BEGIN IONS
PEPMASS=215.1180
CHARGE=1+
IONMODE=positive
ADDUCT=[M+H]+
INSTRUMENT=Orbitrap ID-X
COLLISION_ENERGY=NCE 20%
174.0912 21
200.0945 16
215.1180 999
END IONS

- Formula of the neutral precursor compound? C13H14N2O
- Annotated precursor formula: C13H15N2O+
- What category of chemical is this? Alkaloids and derivatives / Harmala alkaloids
- Pathway, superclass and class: Alkaloids > Tryptophan alkaloids > Carboline alkaloids
- Output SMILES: C1Cc2c([nH]c3cc(OC)ccc23)C(C)=N1
- Chemical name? harmaline
- Taxonomic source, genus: Peganum
